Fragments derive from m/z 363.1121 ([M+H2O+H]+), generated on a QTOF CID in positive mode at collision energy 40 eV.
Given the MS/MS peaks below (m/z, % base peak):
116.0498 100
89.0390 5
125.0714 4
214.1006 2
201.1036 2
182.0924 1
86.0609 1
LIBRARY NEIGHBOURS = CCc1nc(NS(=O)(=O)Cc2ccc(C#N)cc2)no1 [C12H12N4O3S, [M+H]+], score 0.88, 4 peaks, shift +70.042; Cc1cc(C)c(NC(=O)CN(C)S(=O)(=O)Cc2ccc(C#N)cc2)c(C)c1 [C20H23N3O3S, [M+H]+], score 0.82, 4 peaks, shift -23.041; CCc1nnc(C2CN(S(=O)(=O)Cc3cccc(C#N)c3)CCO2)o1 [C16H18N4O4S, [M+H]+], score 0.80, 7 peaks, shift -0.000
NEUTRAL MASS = 344.0928
FORMULA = C18H17ClN2O3
SMILES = CNC(=O)C1Cc2ccccc2N1C(=O)COc1ccc(Cl)cc1
